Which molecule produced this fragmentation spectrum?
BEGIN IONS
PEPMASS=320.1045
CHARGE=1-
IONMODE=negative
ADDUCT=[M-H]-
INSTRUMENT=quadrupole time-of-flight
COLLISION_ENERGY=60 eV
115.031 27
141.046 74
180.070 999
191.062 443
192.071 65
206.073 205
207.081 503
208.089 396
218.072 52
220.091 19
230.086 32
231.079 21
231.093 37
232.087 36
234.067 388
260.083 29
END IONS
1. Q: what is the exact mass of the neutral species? 321.1113
2. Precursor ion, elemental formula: C18H14N3O3-
3. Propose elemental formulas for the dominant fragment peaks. 234.067 C14H8N3O-, 232.087 C15H10N3-, 218.072 C14H8N3-, 208.089 C13H10N3-, 206.073 C13H8N3-, 192.071 C13H8N2-, 191.062 C13H7N2-
4. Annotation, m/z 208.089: C13H10N3-
5. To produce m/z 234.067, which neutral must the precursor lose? C4H6O2
6. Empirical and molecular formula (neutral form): C18H15N3O3
7. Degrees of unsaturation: 13
8. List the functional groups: carboxylic acid, amide, benzene ring, imidazole
9. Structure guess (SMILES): O=C(O)C1CC1C(=O)Nc1cccc(-c2nc3ccccc3[nH]2)c1
10. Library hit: 2-{[3-(1H-1,3-benzodiazol-2-yl)phenyl]carbamoyl}cyclopropane-1-carboxylic acid
